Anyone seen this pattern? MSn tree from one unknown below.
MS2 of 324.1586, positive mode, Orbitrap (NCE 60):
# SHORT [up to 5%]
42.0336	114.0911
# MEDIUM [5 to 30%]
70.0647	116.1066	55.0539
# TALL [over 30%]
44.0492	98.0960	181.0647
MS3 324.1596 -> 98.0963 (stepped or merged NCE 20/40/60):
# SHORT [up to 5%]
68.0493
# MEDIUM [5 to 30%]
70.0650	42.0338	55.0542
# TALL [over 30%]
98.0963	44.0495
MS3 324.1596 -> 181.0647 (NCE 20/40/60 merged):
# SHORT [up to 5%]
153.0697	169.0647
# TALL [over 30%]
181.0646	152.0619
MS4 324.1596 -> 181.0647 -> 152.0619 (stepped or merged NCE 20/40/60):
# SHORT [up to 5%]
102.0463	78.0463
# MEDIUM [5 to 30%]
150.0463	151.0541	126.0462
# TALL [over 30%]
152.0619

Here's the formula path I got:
C20H22NO3+ -(C14H10O3)-> C6H12N+
C20H22NO3+ -(C7H13NO2)-> C13H9O+ -(CHO)-> C12H8+
Fragmented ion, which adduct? [M+H]+. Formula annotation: C20H21NO3. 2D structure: CN1CCC(OC(=O)C2c3ccccc3Oc3ccccc32)CC1.
